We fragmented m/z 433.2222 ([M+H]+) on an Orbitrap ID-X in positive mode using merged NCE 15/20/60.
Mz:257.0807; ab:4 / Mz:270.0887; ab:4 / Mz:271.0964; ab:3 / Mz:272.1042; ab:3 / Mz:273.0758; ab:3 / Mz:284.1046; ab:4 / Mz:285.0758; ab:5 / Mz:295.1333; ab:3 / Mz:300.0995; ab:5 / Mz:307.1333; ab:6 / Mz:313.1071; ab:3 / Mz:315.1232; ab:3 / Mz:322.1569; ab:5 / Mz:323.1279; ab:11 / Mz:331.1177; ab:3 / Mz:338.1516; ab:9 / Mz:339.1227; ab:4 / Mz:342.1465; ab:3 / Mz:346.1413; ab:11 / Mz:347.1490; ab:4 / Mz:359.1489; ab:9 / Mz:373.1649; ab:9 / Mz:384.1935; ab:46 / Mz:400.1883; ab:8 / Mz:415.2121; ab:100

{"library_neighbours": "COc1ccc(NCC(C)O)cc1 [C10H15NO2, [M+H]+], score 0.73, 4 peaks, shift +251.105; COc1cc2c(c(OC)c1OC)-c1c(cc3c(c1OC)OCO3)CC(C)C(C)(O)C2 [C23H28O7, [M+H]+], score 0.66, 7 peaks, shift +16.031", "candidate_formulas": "C24H32O7 (+0.3 ppm), C19H39Cl2FN2OS (+1.2 ppm), C14H34Cl2N8O3 (+4.2 ppm), C21H32N6S2 (+4.5 ppm); 63 CHNOPSFCl formulas within 5 ppm", "formula": "C24H32O7", "class": "Phenylpropanoids and polyketides > Tannins > Hydrolyzable tannins", "np_class": "Shikimates and Phenylpropanoids / Lignans / Dibenzocyclooctadienes lignans", "groups": "alcohol; methoxy; benzene ring", "smiles": "COc1cc2c(c(OC)c1OC)-c1c(cc(OC)c(OC)c1OC)CC(C)(O)C(C)C2", "name": "Schisandrin"}
